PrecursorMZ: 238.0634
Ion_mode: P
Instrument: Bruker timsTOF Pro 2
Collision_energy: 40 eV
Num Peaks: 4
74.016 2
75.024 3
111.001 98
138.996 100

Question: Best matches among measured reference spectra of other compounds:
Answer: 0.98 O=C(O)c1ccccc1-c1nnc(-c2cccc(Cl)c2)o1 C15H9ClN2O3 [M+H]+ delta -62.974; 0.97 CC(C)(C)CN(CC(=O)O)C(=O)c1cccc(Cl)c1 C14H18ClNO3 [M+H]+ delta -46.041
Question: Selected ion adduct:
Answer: [M+H-CH3OH]+
Question: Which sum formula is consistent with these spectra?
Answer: C13H16ClNO3
Question: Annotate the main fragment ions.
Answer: 138.996 C7H4ClO+; 111.001 C6H4Cl+
Question: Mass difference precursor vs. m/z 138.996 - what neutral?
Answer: C5H9NO
Question: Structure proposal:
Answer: COC(=O)C(C)(C)CNC(=O)c1cccc(Cl)c1
